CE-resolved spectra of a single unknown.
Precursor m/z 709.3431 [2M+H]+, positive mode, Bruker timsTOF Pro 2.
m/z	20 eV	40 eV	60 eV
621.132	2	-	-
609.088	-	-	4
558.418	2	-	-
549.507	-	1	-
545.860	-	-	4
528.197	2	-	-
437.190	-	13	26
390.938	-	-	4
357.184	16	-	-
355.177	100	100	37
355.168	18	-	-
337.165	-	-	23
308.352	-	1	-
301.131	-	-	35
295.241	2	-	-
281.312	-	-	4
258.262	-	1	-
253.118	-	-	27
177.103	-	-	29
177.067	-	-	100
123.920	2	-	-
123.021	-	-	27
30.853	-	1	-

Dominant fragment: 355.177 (C19H23N4O3+) at low energy, 177.067 (C9H9N2O2+) at high energy.
Question: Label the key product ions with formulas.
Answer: 355.177 C19H23N4O3+; 337.165 C19H21N4O2+; 301.131 C15H17N4O3+; 177.103 C10H13N2O+; 177.067 C9H9N2O2+
Question: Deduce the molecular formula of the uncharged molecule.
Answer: C19H22N4O3
Question: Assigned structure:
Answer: O=C(Nc1cccc(N2CCOCC2)c1)c1cnc(OCC2CC2)cn1
